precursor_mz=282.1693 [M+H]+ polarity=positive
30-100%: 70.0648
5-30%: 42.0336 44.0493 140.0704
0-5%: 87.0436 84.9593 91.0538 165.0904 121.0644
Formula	C15H23NO4
Smiles	COc1cc(OC)c(C2CCN(C)CC2O)c(OC)c1
Instrument	Orbitrap ID-X
Collision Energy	NCE 60%
